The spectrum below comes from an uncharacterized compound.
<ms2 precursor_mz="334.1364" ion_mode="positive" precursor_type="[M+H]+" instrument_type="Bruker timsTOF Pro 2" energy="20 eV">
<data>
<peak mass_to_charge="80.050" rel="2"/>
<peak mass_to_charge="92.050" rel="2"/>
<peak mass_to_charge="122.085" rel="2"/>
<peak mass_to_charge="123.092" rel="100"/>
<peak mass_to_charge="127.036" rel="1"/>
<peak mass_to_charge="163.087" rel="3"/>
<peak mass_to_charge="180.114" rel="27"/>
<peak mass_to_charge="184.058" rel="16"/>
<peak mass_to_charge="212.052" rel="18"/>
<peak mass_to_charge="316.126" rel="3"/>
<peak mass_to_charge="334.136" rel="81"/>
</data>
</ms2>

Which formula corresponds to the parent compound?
C17H17F2N3O2
Elucidated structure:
CN(Cc1ccncc1)C(=O)CNC(=O)Cc1c(F)cccc1F
